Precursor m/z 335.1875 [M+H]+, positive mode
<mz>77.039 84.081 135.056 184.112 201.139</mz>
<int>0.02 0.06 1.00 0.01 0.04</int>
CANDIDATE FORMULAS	C8H25F2N8O2P (-1.2 ppm), C18H27N2O2P (-2.4 ppm), C20H22N4O (+2.6 ppm), C12H23F5N4O (+3.1 ppm), C15H28FN2O3P (-5.8 ppm); 31 CHNOPSFCl formulas within 10 ppm
FORMULA	C20H22N4O
FRAGMENTS	201.139 C13H17N2+; 135.056 C7H7N2O+; 84.081 C5H10N+
SMILES	O=C(c1n[nH]c2c1CCC2)N1CCC(c2c[nH]c3ccccc23)CC1
INSTRUMENT	Bruker timsTOF Pro 2
COLLISION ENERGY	40 eV
CCS	186.4
